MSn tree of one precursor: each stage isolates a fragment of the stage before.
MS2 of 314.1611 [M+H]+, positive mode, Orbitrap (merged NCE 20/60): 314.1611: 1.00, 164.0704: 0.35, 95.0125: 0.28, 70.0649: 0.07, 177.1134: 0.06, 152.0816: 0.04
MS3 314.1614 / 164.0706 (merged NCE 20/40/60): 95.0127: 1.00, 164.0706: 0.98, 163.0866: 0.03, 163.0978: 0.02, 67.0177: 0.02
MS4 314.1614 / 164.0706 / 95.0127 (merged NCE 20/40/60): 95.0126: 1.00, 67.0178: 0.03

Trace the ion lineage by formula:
C16H20N5O2+, minus C7H10N4 gives C9H10NO2+, minus C4H7N gives C5H3O2+
Which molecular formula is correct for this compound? C16H19N5O2. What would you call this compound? 1-(FURAN-2-CARBONYL)-4-{3-METHYL-2H,3H-IMIDAZO[1,2-C]PYRIMIDIN-7-YL}PIPERAZINE. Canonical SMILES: CC1CN=C2C=C(N3CCN(C(=O)c4ccco4)CC3)N=CN21.
